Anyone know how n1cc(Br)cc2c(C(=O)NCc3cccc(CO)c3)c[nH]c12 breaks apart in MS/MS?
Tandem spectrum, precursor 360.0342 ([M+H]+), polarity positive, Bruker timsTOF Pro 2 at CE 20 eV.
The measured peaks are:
120.081, 22 | 121.065, 2 |
146.061, 33 | 219.091, 4 |
220.100, 11 | 222.951, 9 |
262.097, 3 | 285.003, 14 |
299.018, 79 | 312.998, 16 |
324.014, 4 | 324.997, 5 |
342.024, 100 | 360.034, 57
CCS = 182.2
